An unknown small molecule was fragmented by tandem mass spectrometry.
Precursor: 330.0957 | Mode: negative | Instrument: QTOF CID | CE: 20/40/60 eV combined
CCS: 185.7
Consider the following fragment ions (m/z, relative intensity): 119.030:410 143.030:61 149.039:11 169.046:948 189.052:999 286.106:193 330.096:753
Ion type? [M-H]-
Which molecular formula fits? C18H15F2NO3
What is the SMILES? O=C(O)C1CCN(C(=O)c2ccc(-c3ccc(F)cc3)cc2F)C1
